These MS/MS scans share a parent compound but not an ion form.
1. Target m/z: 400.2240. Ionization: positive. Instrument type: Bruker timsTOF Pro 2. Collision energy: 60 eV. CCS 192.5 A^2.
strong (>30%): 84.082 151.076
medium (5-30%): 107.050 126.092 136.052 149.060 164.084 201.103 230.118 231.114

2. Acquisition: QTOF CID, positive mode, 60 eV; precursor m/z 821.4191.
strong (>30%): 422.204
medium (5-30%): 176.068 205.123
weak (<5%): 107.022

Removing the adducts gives 399.2167 from 400.2240 as [M+H]+, 399.2149 from 821.4191 as [2M+Na]+.
1. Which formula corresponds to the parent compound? C22H29N3O4
2. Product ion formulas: from the [M+H]+ precursor, 231.114 C13H15N2O2+, 164.084 C8H10N3O+, 151.076 C9H11O2+, 126.092 C7H12NO+, 84.082 C5H10N+
3. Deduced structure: O=C(C)N1CCCCC1c1nc(C2(c3ccc(OC)c(OC)c3)CCCC2)no1
